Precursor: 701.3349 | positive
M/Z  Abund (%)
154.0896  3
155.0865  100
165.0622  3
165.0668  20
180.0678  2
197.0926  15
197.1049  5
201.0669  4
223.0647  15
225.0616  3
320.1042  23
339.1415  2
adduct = [2M+H]+
formula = C21H22N2O3
smiles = COC(=O)c1[nH]c(C)c(C(=O)NC(C)c2ccc3ccccc3c2)c1C
name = methyl 3,5-dimethyl-4-{[1-(naphthalen-2-yl)ethyl]carbamoyl}-1H-pyrrole-2-carboxylate
instrument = Bruker timsTOF Pro 2
collision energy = 60 eV
ccs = 255.1
